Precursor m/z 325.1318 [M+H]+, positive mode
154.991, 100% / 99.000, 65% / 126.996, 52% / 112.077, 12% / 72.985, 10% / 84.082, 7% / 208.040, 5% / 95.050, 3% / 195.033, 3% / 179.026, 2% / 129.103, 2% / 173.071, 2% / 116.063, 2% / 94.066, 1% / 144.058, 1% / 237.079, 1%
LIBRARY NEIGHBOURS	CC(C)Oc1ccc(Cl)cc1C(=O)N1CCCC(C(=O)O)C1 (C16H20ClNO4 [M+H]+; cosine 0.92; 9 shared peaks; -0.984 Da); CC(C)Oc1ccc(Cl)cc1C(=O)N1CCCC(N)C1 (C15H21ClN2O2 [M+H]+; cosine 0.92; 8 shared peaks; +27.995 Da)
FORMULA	C16H21ClN2O3
FRAGMENTS	154.991 C7H4ClO2+; 126.996 C6H4ClO+; 99.000 C5H4Cl+
DIAGNOSTIC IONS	84.082 = tetrahydropyridinium (piperidine type)
SMILES	CC(C)Oc1ccc(Cl)cc1C(=O)NCC1CCCC(=O)N1
INSTRUMENT	Bruker timsTOF Pro 2
COLLISION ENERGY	60 eV
CCS	181.2
